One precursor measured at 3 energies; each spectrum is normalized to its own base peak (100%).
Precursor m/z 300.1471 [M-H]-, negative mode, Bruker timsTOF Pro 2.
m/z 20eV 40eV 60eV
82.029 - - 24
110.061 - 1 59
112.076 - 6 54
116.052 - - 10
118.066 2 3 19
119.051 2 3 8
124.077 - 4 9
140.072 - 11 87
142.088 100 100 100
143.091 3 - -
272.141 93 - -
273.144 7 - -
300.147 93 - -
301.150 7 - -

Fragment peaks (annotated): 142.088 C7H12NO2-, 140.072 C7H10NO2-, 118.066 C8H8N-, 112.076 C6H10NO-, 110.061 C6H8NO-, 82.029 C4H4NO-
Which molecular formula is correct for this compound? C15H19N5O2
Structure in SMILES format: O=C(CC1CCCOC1)NCc1ccc(-c2nnn[nH]2)cc1
Name: 2-(oxan-3-yl)-N-{[4-(1H-1,2,3,4-tetrazol-5-yl)phenyl]methyl}acetamide
